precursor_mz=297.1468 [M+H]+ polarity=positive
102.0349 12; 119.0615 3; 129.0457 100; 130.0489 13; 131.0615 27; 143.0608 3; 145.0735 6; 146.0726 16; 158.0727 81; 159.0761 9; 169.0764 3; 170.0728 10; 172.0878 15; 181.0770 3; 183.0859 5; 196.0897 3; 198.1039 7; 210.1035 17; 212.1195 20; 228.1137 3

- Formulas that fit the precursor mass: C15H16N6O (+3.3 ppm), C17H22F2S (-5.1 ppm), C10H16F4N6 (+7.7 ppm), C13H26Cl2N2O (-9.1 ppm); 31 CHNOPSFCl formulas within 10 ppm
- Elemental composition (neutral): C15H16N6O
- Inferred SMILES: OC1(Cn2ccnn2)CCN(c2cnc3ccccc3n2)C1
- Instrument: Bruker timsTOF Pro 2
- Energy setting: 40 eV
- CCS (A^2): 166.2
